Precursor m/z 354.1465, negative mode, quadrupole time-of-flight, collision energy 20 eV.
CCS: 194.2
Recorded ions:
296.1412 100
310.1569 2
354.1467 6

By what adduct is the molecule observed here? [M-H]-. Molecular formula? C19H21N3O4. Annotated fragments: 296.1412 C17H18N3O2-. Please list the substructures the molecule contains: carboxylic acid, amide, benzene ring, pyridine, piperidine. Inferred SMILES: O=C(O)COc1ccc(C(=O)NC2CCN(c3ccccn3)CC2)cc1.
